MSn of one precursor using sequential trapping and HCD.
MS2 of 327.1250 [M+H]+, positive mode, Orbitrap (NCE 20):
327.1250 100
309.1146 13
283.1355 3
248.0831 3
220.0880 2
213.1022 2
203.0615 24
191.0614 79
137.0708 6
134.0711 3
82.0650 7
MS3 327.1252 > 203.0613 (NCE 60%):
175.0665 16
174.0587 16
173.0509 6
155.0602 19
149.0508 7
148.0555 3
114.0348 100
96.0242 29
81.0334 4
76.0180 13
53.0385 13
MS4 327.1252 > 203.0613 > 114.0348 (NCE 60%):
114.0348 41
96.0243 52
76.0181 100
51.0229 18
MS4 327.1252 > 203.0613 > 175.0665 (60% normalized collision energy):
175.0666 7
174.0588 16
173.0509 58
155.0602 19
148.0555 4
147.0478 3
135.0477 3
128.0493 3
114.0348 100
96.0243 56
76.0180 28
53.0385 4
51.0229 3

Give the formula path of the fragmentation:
C17H16FN4O2+ -(C6H8N2O)-> C11H8FN2O+ -(CO)-> C10H8FN2+
1. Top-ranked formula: C17H15FN4O2
2. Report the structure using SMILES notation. O=C(Cn1cccc1)N1CCc2nc3ccc(F)cn3c(=O)c2C1
